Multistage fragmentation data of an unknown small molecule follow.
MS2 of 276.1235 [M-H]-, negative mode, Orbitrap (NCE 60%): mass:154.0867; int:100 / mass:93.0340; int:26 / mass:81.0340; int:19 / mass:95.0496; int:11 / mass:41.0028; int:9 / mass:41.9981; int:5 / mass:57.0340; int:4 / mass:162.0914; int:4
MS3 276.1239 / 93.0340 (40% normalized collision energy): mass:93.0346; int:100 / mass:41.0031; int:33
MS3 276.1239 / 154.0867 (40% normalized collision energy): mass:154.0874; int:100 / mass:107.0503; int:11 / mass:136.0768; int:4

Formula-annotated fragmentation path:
C15H18NO4-, minus C9H13NO3 gives C6H5O-
C15H18NO4-, minus C7H6O2 gives C8H12NO2-
formula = C15H19NO4
smiles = Cc1ccc(CC(=O)N2CCC3(CC2)CC3C(=O)O)o1
